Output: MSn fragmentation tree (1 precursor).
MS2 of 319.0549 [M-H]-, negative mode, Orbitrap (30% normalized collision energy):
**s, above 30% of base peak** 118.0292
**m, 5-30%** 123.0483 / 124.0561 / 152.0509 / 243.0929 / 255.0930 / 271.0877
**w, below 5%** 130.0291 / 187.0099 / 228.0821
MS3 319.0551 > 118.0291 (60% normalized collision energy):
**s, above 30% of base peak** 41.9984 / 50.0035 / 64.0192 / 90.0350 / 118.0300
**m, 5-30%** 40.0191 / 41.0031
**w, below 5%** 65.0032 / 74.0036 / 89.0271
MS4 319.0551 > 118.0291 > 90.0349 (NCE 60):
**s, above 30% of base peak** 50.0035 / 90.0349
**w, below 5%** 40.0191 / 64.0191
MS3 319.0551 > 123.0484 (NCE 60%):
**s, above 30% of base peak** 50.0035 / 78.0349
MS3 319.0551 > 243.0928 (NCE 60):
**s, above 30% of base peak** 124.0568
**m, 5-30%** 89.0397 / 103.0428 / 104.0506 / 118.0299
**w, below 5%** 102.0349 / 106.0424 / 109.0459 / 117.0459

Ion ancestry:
C15H12FN2O3S- -(C8H8FNO2S)-> C7H4NO- -(CO)-> C6H4N-
Question: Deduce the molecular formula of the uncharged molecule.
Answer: C15H13FN2O3S
Question: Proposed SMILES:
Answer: Cc1ccc(NS(=O)(=O)Cc2noc3ccccc23)cc1F
